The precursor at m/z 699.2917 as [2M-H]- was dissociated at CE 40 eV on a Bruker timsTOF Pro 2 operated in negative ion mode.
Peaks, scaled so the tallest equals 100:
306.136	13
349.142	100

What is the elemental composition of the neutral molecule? C18H18N6O2. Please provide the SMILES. Cc1nn(C)c2nc(C3CC3)cc(C(=O)Nc3cccc(C(N)=O)n3)c12.
